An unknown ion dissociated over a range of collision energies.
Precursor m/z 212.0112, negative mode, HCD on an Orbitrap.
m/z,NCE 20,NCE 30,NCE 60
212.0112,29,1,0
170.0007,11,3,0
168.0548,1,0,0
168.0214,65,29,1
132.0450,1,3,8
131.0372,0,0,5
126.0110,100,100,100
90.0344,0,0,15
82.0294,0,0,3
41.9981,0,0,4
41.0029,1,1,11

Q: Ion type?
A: [M-H]-
Q: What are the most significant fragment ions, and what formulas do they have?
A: 170.0007 C7H5ClNO2-; 168.0214 C8H7ClNO-; 126.0110 C6H5ClN-; 90.0344 C6H4N-; 41.0029 C2HO-
Q: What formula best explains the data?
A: C9H8ClNO3
Q: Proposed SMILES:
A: CC(=O)Nc1cc(Cl)ccc1C(=O)O
Q: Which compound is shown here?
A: 2-acetamido-4-chlorobenzoic acid
